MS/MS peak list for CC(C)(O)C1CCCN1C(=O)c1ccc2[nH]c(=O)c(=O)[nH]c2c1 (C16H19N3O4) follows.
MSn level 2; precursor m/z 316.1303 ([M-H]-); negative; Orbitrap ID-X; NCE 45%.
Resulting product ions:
LARGE (> 30 %): m/z 133.0407 228.0780 230.0937 288.1357
MEDIUM (5–30 %): m/z 132.0330 161.0356 202.0624 316.1306
SMALL (≤ 5 %): m/z 200.0831 270.1248
